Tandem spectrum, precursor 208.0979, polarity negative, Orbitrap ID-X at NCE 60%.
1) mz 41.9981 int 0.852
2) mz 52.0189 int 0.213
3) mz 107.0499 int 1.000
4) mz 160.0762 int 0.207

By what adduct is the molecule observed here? [M-H]-. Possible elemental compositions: C11H15NO3 (-0.1 ppm), C9H17F2NS (+1.0 ppm), C6H16ClN5O (+4.0 ppm); 4 CHNOPSFCl formulas within 5 ppm. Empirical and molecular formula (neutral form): C11H15NO3. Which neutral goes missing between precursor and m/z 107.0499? C4H7NO2. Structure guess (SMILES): O=C(O)C1CC=CCC1C(=O)NC1CC1.
